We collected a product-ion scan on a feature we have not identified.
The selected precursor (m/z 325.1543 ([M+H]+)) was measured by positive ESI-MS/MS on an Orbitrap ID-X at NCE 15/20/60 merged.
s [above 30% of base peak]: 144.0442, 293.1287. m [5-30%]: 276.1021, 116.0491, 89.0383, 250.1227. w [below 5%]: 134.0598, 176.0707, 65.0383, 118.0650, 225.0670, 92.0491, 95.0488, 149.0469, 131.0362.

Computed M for [M+H]+: 325.1543 - 1.0073 = 324.1470
21 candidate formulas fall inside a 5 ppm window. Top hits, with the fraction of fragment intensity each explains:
C19H20N2O3 -1.1 ppm, 86%
C14H21ClN6O +1.5 ppm, 60%
C12H20N8OS -3.3 ppm, 88%
C12H17FN8O2 +3.6 ppm, 68%
Fragment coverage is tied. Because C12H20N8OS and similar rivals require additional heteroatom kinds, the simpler C19H20N2O3 is chosen (-1.1 ppm; RDBE 11).
Top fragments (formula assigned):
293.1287 C18H17N2O2+, loss of methanol (CH4O)
276.1021 C18H14NO2+, loss of CH7NO
144.0442 C9H6NO+, loss of C10H15NO2
134.0598 C8H8NO+, loss of C11H13NO2
116.0491 C8H6N+, loss of C11H15NO3
89.0383 C7H5+, loss of C12H16N2O3
Candidate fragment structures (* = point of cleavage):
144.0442 *C(=O)c1cc2ccccc2[nH]1
116.0491 *c1cc2ccccc2[nH]1
Verdict: COc1cccc(C(CNC(=O)c2cc3ccccc3[nH]2)OC)c1 (formula C19H20N2O3).
